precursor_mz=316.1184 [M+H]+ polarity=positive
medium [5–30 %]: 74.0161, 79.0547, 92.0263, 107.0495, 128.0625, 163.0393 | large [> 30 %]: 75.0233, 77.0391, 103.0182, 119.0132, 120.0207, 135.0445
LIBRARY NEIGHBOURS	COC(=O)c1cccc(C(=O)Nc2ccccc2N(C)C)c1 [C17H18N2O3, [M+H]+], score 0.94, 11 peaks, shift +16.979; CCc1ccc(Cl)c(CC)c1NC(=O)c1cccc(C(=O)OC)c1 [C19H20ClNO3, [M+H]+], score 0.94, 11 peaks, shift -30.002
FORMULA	C17H17NO5
FRAGMENTS	163.0393 C9H7O3+, 135.0445 C8H7O2+, 120.0207 C7H4O2+, 119.0132 C7H3O2+, 103.0182 C7H3O+, 92.0263 C6H4O+, 77.0391 C6H5+, 75.0233 C6H3+
SMILES	COC(=O)c1cccc(C(=O)N2CCOC(c3ccco3)C2)c1
NAME	methyl 3-[2-(furan-2-yl)morpholine-4-carbonyl]benzoate
INSTRUMENT	Bruker timsTOF Pro 2
COLLISION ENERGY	60 eV
CCS	172.3
